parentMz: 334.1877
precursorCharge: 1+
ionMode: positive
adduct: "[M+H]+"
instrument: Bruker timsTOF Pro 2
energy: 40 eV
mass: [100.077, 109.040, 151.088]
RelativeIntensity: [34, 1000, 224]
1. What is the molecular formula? C16H23N5O3
2. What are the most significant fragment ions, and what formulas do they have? 151.088 C8H11N2O+; 109.040 C5H5N2O+; 100.077 C5H10NO+
3. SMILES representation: Cc1noc(C2C(C)OCCN2C(=O)c2cnn(C(C)C)c2C)n1
